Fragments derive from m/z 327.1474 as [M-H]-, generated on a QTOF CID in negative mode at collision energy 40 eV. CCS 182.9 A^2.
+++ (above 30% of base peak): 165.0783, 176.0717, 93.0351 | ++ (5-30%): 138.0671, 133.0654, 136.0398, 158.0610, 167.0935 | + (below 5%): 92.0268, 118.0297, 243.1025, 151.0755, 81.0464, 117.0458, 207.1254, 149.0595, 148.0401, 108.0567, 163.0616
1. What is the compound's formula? C17H20N4O3
2. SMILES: C=CCOc1ccccc1C(=O)NCc1nnc(C2CCOC2)[nH]1
